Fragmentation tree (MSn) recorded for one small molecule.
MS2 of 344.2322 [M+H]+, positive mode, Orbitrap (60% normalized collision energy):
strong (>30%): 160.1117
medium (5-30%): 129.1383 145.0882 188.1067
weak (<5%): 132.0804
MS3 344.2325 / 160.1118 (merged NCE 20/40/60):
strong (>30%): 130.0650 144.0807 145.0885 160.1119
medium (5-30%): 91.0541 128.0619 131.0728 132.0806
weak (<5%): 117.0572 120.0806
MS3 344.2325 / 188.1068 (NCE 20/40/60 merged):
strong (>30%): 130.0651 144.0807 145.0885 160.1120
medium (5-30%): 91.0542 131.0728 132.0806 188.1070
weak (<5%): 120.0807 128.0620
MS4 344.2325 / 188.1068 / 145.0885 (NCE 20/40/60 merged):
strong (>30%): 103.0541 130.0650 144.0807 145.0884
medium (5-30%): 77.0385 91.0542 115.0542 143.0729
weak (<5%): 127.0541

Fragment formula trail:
C20H30N3O2+, minus C9H16N2O2 gives C11H14N+
C20H30N3O2+, minus C8H16N2O gives C12H14NO+, minus C2H3O gives C10H11N+
FORMULA: C20H29N3O2
CLASS: Amino acids, peptides, and analogues
SMILES: CCCN1CCN(C(=O)CN2C(=O)C(C)(C)c3cc(C)ccc32)CC1
NAME: 3,3,5-TRIMETHYL-1-[2-OXO-2-(4-PROPYLPIPERAZIN-1-YL)ETHYL]-2,3-DIHYDRO-1H-INDOL-2-ONE
